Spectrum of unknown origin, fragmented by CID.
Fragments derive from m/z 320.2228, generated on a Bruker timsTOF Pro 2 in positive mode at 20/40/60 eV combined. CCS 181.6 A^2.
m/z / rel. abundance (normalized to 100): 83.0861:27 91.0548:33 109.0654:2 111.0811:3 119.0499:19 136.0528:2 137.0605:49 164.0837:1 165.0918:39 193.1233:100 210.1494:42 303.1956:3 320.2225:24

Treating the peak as [M+H]+ leaves a neutral of 320.2228 - 1.0073 = 319.2155 Da.
10 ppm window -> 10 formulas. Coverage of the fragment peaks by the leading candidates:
C19H29NO3 +2.4 ppm, 99%
C14H30ClN5O +5.1 ppm, 55%
C17H26FN5 -5.3 ppm, 19%
C13H30N5O2P +5.7 ppm, 25%
C12H26FN7O2 +7.3 ppm, 25%
Chosen: C19H29NO3. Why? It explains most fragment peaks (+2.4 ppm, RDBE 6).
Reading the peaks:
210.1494 C12H20NO2+, loss of C7H10O
193.1233 C12H17O2+, loss of C7H13NO
165.0918 C10H13O2+, loss of C9H17NO
137.0605 C8H9O2+, loss of C11H21NO
91.0548 C7H7+, loss of C12H23NO3; benzyl/tropylium
Result: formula C19H29NO3, SMILES CCOc1ccc(CCNC(=O)C2CCCCC2)cc1OCC
